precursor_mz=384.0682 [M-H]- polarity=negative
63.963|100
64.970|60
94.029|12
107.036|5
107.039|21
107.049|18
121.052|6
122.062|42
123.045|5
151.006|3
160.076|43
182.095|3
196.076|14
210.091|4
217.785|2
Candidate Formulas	C17H20ClNO5S (+1.1 ppm), C17H13FN5O3P (+3.8 ppm), C13H18F2NO8P (+4.3 ppm), C21H9F2N5O (-5.3 ppm); 163 CHNOPSFCl formulas within 10 ppm
Formula	C17H20ClNO5S
Precursor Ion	C17H19ClNO5S-
Smiles	CC(C)(C(=O)N1CC2(C1)C(C(=O)O)CCS2(=O)=O)c1ccccc1Cl
Instrument	Bruker timsTOF Pro 2
Collision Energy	60 eV
Ccs	183.4
